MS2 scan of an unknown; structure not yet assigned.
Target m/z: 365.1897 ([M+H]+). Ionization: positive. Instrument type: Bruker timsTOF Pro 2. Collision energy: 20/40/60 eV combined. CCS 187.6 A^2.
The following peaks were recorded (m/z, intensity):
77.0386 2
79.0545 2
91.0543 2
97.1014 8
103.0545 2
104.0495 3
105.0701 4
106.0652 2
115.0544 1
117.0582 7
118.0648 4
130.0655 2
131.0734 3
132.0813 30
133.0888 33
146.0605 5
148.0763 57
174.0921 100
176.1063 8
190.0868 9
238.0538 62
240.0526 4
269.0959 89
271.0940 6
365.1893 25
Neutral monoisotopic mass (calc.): 364.1821. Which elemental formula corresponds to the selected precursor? C19H29N2O3S+. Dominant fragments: 269.0959 C12H17N2O3S+, 238.0538 C11H12NO3S+, 176.1063 C11H14NO+, 174.0921 C11H12NO+, 148.0763 C9H10NO+, 133.0888 C9H11N+, 132.0813 C9H10N+, 97.1014 C7H13+. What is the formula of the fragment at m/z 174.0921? C11H12NO+. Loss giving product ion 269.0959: C7H12. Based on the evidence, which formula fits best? C19H28N2O3S. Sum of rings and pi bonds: 7. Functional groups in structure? amide; sulfonamide; benzene ring. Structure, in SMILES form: CC(=O)N1CCCc2cc(S(=O)(=O)N(C)C3CCC(C)CC3)ccc21.
